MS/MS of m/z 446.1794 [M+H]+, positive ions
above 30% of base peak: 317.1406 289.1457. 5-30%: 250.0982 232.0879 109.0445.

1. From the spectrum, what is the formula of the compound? C22H22F3N5O2
2. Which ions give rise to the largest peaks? 317.1406 C16H18FN4O2+; 289.1457 C15H18FN4O+; 232.0879 C12H11FN3O+; 109.0445 C7H6F+
3. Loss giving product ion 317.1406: C6H5F2N
4. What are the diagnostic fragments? 109.0445 = fluorobenzyl
5. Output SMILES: CCc1c(C(=O)N(CC)CC(=O)Nc2c(F)cccc2F)nnn1Cc1ccc(F)cc1
6. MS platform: Orbitrap ID-X
7. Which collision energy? 20% (normalized)
